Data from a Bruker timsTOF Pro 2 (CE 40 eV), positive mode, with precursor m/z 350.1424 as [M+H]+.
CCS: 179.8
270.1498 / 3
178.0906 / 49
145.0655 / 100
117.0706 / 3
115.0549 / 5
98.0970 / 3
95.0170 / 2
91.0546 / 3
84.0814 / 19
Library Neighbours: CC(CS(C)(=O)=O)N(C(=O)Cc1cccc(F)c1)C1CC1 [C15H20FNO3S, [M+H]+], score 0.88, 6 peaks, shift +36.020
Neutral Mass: 349.1348
Formula: C18H23NO4S
Fragments: 178.0906 C7H16NO2S+; 145.0655 C10H9O+; 84.0814 C5H10N+
Diagnostic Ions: 84.0814 = tetrahydropyridinium (piperidine type)
Smiles: Cc1ccc2c(CC(=O)N3CCCCC3CS(C)(=O)=O)coc2c1
Name: 1-[2-(methanesulfonylmethyl)piperidin-1-yl]-2-(6-methyl-1-benzofuran-3-yl)ethan-1-one
